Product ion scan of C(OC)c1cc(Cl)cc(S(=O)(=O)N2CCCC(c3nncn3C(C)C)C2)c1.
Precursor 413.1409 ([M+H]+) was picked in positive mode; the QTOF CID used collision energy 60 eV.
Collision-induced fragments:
strong (>30%): 96.0563 120.0562 122.0717 125.0158 151.0979
medium (5-30%): 80.0502 133.0641 150.0902
CCS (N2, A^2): 201.0
